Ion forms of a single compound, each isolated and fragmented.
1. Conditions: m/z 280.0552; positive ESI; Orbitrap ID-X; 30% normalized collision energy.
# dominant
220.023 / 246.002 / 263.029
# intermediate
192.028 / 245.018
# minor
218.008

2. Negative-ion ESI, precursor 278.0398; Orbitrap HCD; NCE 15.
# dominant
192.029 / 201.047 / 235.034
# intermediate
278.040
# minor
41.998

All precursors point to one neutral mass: 279.0479 from 280.0552 as [M+H]+; 279.0471 from 278.0398 as [M-H]-.
{"formula": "C12H10FN3O2S", "fragments": "from the [M-H]- precursor, 235.034 C11H8FN2OS-, 192.029 C10H7FNS-", "name": "TPCA-1", "smiles": "c1cc(-c2cc(C(N)=O)c(NC(N)=O)s2)ccc1F"}
